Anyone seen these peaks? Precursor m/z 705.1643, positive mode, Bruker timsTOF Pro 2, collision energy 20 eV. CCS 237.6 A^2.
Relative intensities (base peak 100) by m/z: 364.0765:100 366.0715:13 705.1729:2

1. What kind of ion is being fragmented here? [2M+Na]+
2. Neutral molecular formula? C14H19N3O3S2
